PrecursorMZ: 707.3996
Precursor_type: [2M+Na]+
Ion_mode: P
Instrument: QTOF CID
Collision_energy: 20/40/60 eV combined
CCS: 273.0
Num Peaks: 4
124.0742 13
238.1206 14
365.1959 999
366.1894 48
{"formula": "C19H26N4O2", "precursor_ion": "C38H52N8NaO4+", "fragments": "365.1959 C19H26N4NaO2+", "smiles": "O=C(NCc1nccn1CCCc1ccccc1)NCC1CCCO1"}
